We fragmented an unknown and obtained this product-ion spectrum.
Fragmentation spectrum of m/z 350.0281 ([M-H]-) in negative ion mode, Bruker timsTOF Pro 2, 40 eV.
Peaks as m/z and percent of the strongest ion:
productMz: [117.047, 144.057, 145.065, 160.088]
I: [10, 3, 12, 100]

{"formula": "C14H13N3O4S2", "smiles": "CN(C)c1ccc(C#N)c(NS(=O)(=O)c2cc(C(=O)O)cs2)c1"}
